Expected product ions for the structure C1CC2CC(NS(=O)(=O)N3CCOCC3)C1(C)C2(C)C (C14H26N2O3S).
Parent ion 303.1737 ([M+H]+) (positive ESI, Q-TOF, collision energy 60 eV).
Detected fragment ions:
77.039 ... 9
79.055 ... 35 <C6H7+>
81.071 ... 100 <C6H9+>
86.060 ... 4 <C4H8NO+>
88.076 ... 2 <C4H10NO+>
93.070 ... 5 <C7H9+>
95.086 ... 26 <C7H11+>
